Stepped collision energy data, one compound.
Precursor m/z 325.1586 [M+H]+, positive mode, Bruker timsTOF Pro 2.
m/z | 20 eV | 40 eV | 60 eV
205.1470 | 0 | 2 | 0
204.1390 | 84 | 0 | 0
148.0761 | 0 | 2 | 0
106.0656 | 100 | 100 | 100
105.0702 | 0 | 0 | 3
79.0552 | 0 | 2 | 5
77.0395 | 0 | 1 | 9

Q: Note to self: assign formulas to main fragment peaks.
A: 204.1390 C13H18NO+; 106.0656 C7H8N+
Q: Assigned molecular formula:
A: C16H24N2O3S
Q: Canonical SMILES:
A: C=CCNS(=O)(=O)Cc1ccc(NC(=O)CC(C)(C)C)cc1
Q: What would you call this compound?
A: 3,3-dimethyl-N-(4-{[(prop-2-en-1-yl)sulfamoyl]methyl}phenyl)butanamide
